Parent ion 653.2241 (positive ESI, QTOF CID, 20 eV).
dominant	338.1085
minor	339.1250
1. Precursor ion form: [2M+Na]+
2. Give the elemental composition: C17H15F2N3O
